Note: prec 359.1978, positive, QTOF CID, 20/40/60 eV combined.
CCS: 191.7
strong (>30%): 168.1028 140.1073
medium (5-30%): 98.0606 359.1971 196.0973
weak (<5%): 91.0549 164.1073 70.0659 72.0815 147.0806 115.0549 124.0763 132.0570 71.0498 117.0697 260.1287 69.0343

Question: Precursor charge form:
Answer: [M+H]+
Question: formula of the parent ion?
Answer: C20H27N2O4+
Question: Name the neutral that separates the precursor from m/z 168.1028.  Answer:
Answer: C11H13NO2
Question: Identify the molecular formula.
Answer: C20H26N2O4
Question: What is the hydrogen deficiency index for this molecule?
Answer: 9
Question: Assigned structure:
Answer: COc1cccc(C2(NC(=O)C3CCC(C(=O)N4CCCC4)O3)CC2)c1
